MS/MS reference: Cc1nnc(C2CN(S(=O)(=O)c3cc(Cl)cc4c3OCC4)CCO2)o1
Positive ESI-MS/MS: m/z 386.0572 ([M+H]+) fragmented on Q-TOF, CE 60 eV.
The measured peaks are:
masses = [125.016, 153.011, 89.039, 118.041, 152.003, 141.011, 99.000, 138.067, 200.978, 90.047, 85.040, 169.006, 113.015, 84.045, 111.055];
heights = [1.00, 0.29, 0.19, 0.13, 0.12, 0.09, 0.09, 0.07, 0.07, 0.06, 0.05, 0.05, 0.03, 0.03, 0.03];
label = ["C7H6Cl+", "", "C7H5+", "", "", "", "C5H4Cl+", "C6H8N3O+", "C8H6ClO2S+", "C7H6+", "C3H5N2O+", "", "C6H6Cl+", "C4H6NO+", "C5H7N2O+"]
Collision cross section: 181.3
